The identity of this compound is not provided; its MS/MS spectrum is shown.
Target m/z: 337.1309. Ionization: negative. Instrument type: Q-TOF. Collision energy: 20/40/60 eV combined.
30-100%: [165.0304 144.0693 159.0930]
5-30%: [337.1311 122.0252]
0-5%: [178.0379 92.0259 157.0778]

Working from [M-H]-: M = 337.1309 + 1.0073 = 338.1382 Da.
56 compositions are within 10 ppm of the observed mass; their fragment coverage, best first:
C18H18N4O3 +0.8 ppm, 100%
C11H18N10OS -1.2 ppm, 100%
C15H19FN4O4 -2.5 ppm, 100%
Parsimony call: C18H18N4O3 (+0.8 ppm, RDBE 12) beats C11H18N10OS, which covers the fragments equally but needs more heteroatom kinds.
Major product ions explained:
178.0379 C8H6N2O3-, loss of C10H11N2
165.0304 C7H5N2O3-, loss of C11H12N2
159.0930 C10H11N2-, loss of C8H6N2O3
144.0693 C9H8N2-, loss of C9H9N2O3
122.0252 C6H4NO2-, loss of C12H13N3O
Possible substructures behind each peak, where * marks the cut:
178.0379 *CNC(=O)c1ccc([N+](=O)[O-])cc1
165.0304 *NC(=O)c1ccc([N+](=O)[O-])cc1
159.0930 *Cc1nc2cc(C)ccc2n1C
144.0693 *c1nc2cc(C)ccc2n1C
We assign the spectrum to N-[2-(1,5-dimethyl-1H-1,3-benzodiazol-2-yl)ethyl]-4-nitrobenzamide, formula C18H18N4O3, SMILES Cc1ccc2c(c1)nc(CCNC(=O)c1ccc([N+](=O)[O-])cc1)n2C.
